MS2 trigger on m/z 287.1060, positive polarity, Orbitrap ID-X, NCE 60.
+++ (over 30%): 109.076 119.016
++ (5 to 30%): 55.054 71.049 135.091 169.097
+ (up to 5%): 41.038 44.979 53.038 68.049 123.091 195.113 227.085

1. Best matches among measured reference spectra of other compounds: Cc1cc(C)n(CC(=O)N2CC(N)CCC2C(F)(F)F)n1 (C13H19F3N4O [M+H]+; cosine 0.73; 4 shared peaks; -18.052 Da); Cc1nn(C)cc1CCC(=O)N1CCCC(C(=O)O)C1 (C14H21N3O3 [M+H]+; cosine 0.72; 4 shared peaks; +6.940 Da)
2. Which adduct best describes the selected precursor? [M+H]+
3. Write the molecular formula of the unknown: C12H18N2O4S
4. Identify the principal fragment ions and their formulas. 119.016 C4H7O2S+; 109.076 C6H9N2+; 55.054 C4H7+
5. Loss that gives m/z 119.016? C8H12N2O2
6. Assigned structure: c1(CCC(=O)O)c(C)nn(C2CCS(=O)(=O)C2)c1C
